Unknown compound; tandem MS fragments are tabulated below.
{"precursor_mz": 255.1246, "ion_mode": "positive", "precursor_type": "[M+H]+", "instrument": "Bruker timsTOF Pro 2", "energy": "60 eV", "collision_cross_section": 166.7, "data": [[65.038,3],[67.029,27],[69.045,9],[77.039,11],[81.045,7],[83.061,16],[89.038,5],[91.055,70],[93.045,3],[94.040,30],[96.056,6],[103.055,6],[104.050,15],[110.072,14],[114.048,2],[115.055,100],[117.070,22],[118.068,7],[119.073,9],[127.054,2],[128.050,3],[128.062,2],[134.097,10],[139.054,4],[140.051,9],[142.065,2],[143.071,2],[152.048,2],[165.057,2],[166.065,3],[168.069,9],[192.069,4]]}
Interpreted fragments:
115.055 C9H7+; 94.040 C4H4N3+; 91.055 C7H7+
Which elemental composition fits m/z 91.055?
C7H7+
What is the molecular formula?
C14H14N4O
How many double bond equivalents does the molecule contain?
10
Functional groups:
amide, benzene ring
Elucidated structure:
Nc1nccnc1C(=O)NC1(c2ccccc2)CC1
